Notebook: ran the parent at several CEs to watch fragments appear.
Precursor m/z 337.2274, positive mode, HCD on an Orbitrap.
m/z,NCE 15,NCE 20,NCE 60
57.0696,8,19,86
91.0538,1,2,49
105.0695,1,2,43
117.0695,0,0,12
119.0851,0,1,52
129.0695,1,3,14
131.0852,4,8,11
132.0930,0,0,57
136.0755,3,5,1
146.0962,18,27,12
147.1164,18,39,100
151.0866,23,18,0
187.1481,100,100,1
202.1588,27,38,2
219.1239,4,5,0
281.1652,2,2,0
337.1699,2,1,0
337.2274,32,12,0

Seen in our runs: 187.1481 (C14H19+) tops the low-energy scan, 147.1164 (C11H15+) tops the high-energy scan.
1. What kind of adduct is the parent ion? [M+H]+
2. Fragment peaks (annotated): 202.1588 C14H20N+, 187.1481 C14H19+, 147.1164 C11H15+, 146.0962 C10H12N+, 132.0930 C10H12+, 131.0852 C10H11+, 129.0695 C10H9+, 119.0851 C9H11+
3. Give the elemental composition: C22H28N2O
4. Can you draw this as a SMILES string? c1cccc(CC(=O)NN=CC(C)Cc2ccc(C(C)(C)C)cc2)c1
